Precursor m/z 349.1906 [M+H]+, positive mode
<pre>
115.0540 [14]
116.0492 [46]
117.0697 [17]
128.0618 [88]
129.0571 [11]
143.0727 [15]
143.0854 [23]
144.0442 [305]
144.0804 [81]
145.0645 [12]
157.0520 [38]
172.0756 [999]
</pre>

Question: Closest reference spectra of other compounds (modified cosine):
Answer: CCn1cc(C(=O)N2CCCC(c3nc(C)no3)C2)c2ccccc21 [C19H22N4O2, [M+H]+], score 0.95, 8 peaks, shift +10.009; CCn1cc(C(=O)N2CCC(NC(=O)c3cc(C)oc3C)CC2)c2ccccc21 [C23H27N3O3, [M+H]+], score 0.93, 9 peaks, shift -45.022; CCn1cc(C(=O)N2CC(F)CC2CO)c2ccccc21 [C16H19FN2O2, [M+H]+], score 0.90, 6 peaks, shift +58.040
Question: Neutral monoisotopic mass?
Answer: 348.1838
Question: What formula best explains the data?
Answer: C22H24N2O2
Question: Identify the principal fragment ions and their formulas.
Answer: 172.0756 C11H10NO+; 144.0804 C10H10N+; 144.0442 C9H6NO+; 128.0618 C10H8+; 116.0492 C8H6N+
Question: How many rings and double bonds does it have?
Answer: 12
Question: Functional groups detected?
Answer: amide, alcohol, benzene ring, indole
Question: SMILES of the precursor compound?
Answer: CCn1cc(C(=O)NCC2(C(O)c3ccccc3)CC2)c2ccccc21
Question: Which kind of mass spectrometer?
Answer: Orbitrap ID-X
Question: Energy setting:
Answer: NCE 60%
